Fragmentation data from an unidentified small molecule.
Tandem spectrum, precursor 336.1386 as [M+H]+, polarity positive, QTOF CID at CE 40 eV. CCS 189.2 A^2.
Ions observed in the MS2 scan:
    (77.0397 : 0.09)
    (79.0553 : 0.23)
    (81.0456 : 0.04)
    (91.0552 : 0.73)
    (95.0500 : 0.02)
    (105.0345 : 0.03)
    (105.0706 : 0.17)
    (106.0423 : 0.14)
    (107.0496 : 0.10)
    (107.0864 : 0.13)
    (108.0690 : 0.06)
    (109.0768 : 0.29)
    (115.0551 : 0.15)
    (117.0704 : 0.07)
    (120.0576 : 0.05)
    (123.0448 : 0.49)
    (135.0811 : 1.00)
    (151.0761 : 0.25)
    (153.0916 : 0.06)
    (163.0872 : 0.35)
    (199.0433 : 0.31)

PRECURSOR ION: C16H22N3O3S+
FRAGMENTS: 199.0433 C9H11O3S+, 135.0811 C9H11O+, 115.0551 C9H7+, 109.0768 C6H9N2+, 107.0864 C8H11+, 105.0706 C8H9+, 91.0552 C7H7+, 79.0553 C6H7+
FORMULA: C16H21N3O3S
RDBE: 8
GROUPS: sulfonamide, benzene ring, pyrazole
SMILES: CCOc1ccc(S(=O)(=O)N2Cc3c[nH]nc3C(C)C2)cc1C
